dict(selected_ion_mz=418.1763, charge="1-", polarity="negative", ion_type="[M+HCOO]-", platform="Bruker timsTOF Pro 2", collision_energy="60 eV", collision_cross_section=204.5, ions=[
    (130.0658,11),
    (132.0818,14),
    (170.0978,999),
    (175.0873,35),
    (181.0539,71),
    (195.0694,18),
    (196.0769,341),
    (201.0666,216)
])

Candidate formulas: C23H23N3O2 (-2.5 ppm), C14H25FN7O2P (-2.8 ppm), C17H28ClN3O4 (+3.4 ppm), C12H28FN5O5S (-3.8 ppm), C17H28ClF4NO (-3.9 ppm); 66 CHNOPSFCl formulas within 10 ppm
Molecular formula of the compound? C23H23N3O2
Ion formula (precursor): C24H24N3O4-
Which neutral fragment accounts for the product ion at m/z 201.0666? C13H15NO2
Propose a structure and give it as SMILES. Cc1nc2ccccc2c(C)c1CC(=O)N1Cc2ccccc2CC1C(N)=O
Compound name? 2-[2-(2,4-dimethylquinolin-3-yl)acetyl]-1,2,3,4-tetrahydroisoquinoline-3-carboxamide
